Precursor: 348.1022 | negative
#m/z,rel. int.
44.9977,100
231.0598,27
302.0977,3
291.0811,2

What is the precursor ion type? [M+HCOO]-. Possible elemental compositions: C15H17N3O2S (-0.5 ppm), C8H17N9S2 (-2.8 ppm), C10H17F4N3OS (+3.8 ppm), C8H14FN9OS (+4.6 ppm); 22 CHNOPSFCl formulas within 5 ppm. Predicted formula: C15H17N3O2S. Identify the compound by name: N2-ETHYL-N4-(2-PHENYLETHYL)-1,3-THIAZOLE-2,4-DICARBOXAMIDE. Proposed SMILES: O=C(NCC)c1nc(C(=O)NCCc2ccccc2)cs1. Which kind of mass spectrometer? Orbitrap ID-X. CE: NCE 20.
